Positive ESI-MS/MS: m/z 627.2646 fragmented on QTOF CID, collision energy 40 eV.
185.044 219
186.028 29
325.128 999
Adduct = [2M+Na]+
Formula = C15H18N4O3
Fragments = 325.128 C15H18N4NaO3+
Rdbe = 9
Smiles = CC1(NC(=O)c2cnn3cccnc23)CCCCC1C(=O)O
